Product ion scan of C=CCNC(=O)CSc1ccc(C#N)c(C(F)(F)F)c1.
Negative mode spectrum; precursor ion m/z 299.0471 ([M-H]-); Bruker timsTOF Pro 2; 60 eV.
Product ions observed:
strong (>30%): 150.016 [C8H2F2N-] 170.023 [C8H3F3N-]
medium (5-30%): 100.020 [C7H2N-] 130.010 [C8HFN-] 155.992 [C9H2NS-] 161.983 175.997 [C9H3FNS-] 185.033 193.990 196.003 [C9H4F2NS-] 201.995 [C8H3F3NS-] 215.003 [C9H4F3NS-]
weak (<5%): 141.977 174.989 [C9H2FNS-]
